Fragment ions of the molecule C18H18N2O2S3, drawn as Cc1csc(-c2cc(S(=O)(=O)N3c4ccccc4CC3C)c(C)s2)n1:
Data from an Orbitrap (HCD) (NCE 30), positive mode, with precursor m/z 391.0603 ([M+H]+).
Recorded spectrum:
118.065 (277), 132.081 (373), 133.089 (999), 134.096 (26), 148.076 (25), 179.994 (39), 183.989 (82), 194.010 (54), 195.017 (993), 196.025 (48), 210.005 (67), 212.020 (32), 257.971 (77), 259.987 (102), 391.061 (230)
